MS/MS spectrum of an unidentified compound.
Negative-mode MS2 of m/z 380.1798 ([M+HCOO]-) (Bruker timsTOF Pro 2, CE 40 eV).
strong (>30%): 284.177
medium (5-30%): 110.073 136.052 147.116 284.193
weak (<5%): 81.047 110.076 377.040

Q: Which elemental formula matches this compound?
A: C18H23F2N3O
Q: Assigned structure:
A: CCC(C)C(C(=O)NCCc1nccn1C(F)F)c1ccccc1
